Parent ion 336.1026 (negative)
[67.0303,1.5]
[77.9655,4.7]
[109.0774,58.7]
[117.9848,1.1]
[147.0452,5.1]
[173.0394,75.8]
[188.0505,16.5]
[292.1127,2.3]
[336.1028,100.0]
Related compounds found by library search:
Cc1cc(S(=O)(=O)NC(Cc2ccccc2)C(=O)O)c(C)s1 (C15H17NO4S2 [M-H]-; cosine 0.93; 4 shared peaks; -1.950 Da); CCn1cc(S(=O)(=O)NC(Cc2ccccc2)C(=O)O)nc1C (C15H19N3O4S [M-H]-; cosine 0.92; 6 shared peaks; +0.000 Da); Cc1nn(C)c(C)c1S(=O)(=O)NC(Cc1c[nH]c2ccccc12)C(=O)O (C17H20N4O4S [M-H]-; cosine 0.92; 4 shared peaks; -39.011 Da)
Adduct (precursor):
[M-H]-
Candidate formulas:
C9H18F3N3O7 (+0.6 ppm), C15H19N3O4S (+0.7 ppm), C18H15F4NO (+2.7 ppm), C16H20FN3S2 (+4.8 ppm); 67 CHNOPSFCl formulas within 10 ppm
What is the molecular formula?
C15H19N3O4S
Identify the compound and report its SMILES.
CC(C)n1cc(S(=O)(=O)NC(Cc2ccccc2)C(=O)O)cn1
Instrument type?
Bruker timsTOF Pro 2
Energy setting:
stepped 20/40/60 eV
CCS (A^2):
177.6
